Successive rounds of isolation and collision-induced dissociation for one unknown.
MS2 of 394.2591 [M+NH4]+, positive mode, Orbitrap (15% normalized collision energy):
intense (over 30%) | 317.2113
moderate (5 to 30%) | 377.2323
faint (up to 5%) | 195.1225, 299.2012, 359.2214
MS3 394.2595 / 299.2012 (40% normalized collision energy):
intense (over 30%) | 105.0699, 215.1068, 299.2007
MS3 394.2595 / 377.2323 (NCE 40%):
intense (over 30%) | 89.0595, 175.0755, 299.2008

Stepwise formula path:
C22H36NO5+, minus C2H9NO3 gives C20H27O2+
C22H36NO5+, minus H3N gives C22H33O5+
Provide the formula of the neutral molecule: C22H32O5. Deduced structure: CC(=O)OCC(=CC(=O)O)CCC1C(C=O)=CCC2C(C)(C)CCCC12C.
